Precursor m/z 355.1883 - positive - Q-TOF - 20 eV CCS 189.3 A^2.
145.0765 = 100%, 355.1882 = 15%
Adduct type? [M+H]+
Give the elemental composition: C18H22N6O2
Label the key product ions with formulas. 145.0765 C9H9N2+
What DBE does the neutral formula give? 11
Title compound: N-[3-(3-methyl-1,2,4-oxadiazol-5-yl)-1-[(1-methyl-1H-1,3-benzodiazol-5-yl)methyl]pyrrolidin-3-yl]acetamide
Predicted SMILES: CC(=O)NC1(c2nc(C)no2)CCN(Cc2ccc3c(c2)ncn3C)C1
